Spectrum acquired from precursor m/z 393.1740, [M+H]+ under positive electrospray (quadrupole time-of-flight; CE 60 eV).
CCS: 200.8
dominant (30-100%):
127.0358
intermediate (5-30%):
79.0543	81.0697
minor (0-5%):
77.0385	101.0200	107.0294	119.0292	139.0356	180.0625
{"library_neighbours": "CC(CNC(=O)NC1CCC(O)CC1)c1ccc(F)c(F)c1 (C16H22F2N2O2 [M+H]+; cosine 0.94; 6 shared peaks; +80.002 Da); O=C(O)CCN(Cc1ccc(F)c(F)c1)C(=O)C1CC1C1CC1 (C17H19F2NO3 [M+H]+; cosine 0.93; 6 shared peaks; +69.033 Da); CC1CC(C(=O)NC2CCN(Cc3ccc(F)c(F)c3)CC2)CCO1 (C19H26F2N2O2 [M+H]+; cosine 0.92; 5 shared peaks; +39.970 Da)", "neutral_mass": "392.1660", "formula": "C19H22F2N4O3", "fragments": "127.0358 C7H5F2+, 81.0697 C6H9+, 79.0543 C6H7+", "smiles": "COC(=O)C1CCC(NC(=O)c2nnn(Cc3ccc(F)cc3F)c2C)CC1"}
